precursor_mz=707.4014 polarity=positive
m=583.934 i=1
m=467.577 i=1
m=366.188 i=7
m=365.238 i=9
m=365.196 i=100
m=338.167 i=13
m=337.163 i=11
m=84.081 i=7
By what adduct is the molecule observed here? [2M+Na]+. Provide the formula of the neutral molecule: C19H26N4O2. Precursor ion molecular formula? C38H52N8NaO4+. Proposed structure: COc1ccccc1-c1cc(C(=O)N(C)CC2(N(C)C)CCC2)[nH]n1. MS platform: Bruker timsTOF Pro 2. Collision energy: 60 eV. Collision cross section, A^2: 272.4.
